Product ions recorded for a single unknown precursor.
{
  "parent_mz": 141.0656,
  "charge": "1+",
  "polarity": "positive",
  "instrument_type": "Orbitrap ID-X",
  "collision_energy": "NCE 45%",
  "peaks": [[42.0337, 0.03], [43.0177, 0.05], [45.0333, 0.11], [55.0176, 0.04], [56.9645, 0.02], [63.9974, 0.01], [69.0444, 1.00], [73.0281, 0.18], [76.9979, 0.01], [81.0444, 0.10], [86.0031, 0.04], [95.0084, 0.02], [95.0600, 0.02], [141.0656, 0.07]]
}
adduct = [M+H]+
neutral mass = 140.0586
precursor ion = C6H9N2O2+
fragments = 81.0444 C4H5N2+; 73.0281 C3H5O2+; 69.0444 C3H5N2+; 55.0176 C3H3O+; 45.0333 C2H5O+; 43.0177 C2H3O+
neutral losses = C2H4O2 (acetic acid) to 81.0444
formula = C6H8N2O2
rdbe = 4
class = Organoheterocyclic compounds > Azoles
groups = carboxylic acid; imidazole
smiles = O=C(O)CCn1ccnc1
